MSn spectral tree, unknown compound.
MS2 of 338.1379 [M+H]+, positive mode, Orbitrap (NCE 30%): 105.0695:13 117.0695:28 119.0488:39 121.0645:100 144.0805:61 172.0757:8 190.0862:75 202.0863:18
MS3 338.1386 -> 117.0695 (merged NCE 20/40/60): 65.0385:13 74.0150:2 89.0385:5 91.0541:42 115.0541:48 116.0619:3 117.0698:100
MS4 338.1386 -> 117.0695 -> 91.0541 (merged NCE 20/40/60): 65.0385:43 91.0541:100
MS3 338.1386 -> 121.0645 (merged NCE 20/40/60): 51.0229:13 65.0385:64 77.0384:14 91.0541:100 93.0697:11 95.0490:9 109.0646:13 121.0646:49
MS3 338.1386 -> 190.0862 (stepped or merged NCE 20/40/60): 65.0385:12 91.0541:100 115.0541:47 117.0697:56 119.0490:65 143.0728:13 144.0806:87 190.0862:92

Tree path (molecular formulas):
C20H20NO4+ -(C12H11NO3)-> C8H9O+
C20H20NO4+ -(C9H8O2)-> C11H12NO2+
{"formula": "C20H19NO4", "smiles": "Cc1ccc(-c2cc(COC(=O)COc3ccccc3C)no2)cc1"}
